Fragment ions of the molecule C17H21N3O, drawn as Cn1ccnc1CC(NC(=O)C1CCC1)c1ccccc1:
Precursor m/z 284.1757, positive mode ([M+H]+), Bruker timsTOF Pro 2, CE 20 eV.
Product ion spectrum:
strong (>30%): 284.1763 185.1079
medium (5-30%): 202.1343 97.0767
weak (<5%): 106.0659
